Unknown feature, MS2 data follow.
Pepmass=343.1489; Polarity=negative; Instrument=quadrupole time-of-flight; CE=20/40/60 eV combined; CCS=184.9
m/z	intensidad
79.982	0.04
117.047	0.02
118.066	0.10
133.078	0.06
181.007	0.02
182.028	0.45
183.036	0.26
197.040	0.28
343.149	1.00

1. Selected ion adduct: [M-H]-
2. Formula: C19H24N2O2S
3. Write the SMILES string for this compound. CC(c1cccc(S(N)(=O)=O)c1)N(C)Cc1ccccc1C1CC1
4. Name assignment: 3-(1-{[(2-cyclopropylphenyl)methyl](methyl)amino}ethyl)benzene-1-sulfonamide
